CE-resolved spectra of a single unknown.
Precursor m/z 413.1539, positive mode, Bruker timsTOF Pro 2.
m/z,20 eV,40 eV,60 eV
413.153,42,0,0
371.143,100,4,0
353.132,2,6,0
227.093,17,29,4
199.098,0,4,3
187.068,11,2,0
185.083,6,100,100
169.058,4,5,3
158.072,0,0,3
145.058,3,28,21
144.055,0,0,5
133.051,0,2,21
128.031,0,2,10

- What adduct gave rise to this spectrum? [M+H]+
- Which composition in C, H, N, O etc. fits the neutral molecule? C20H18F2N6O2
- Molecular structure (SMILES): CC(=O)Nc1cc(F)c(F)cc1NC(=O)CCc1c(C)nc2c(C#N)cnn2c1C
